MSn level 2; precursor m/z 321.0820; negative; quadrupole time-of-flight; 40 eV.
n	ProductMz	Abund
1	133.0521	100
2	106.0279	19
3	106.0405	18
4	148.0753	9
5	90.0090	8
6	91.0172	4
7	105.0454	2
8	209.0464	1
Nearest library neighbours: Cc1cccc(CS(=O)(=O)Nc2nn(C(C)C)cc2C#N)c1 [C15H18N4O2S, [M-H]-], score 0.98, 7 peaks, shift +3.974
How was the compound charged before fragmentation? [M-H]-
Give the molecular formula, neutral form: C14H15FN4O2S
Major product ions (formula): 133.0521 C6H5N4-, 90.0090 C4N3-
What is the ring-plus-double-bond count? 9
Propose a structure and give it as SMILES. O=S(=O)(Cc1ccccc1F)Nc1nn(C(C)C)cc1C#N
Name: N-[4-cyano-1-(propan-2-yl)-1H-pyrazol-3-yl]-1-(2-fluorophenyl)methanesulfonamide
